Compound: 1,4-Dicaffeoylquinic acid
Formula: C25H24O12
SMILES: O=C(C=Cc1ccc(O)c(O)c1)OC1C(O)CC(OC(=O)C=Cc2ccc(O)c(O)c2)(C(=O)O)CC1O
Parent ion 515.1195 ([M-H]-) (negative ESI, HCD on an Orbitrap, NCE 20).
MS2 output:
+++ (above 30% of base peak):
203.0340 / 299.0552 / 317.0656 / 353.0867
++ (5-30%):
173.0447 / 179.0341 / 255.0653 / 335.0761 / 515.1188
+ (below 5%):
161.0236
